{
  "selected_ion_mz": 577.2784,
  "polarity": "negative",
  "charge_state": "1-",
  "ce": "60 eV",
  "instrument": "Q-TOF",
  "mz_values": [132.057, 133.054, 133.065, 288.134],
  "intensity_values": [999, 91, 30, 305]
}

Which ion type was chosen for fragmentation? [2M-H]-
What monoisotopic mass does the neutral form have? 289.1426
Deduce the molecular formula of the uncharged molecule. C15H19N3O3
Key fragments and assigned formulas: 288.134 C15H18N3O3-, 132.057 C7H6N3-
IHD? 8
Groups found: carboxylic acid; nitrile; pyridine
Annotation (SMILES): Cc1nc(NCC(C(=O)O)C2CCOCC2)ccc1C#N
